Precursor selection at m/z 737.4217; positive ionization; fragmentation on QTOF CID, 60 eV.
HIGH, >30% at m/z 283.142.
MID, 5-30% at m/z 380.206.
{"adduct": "[2M+Na]+", "formula": "C19H27N5O2", "smiles": "Cc1ccccc1CNC(=O)CN1CCCC(O)(Cc2nncn2C)C1"}
